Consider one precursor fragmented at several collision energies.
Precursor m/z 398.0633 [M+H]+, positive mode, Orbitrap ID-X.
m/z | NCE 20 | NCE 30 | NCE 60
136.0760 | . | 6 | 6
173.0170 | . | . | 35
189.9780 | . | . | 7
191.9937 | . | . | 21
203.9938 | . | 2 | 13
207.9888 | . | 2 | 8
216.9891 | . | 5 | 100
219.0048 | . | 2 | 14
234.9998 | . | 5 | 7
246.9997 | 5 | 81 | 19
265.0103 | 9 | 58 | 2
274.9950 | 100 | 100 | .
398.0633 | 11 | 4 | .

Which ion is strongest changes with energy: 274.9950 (C12H7N2O2S2+) at the low end, 216.9891 (C10H5N2S2+) at the high end.
FRAGMENTS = 274.9950 C12H7N2O2S2+; 246.9997 C11H7N2OS2+; 219.0048 C10H7N2S2+; 216.9891 C10H5N2S2+
FORMULA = C19H15N3O3S2
SMILES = C(=O)(Cn1cnc2scc(-c3cccs3)c2c1=O)Nc1ccccc1OC
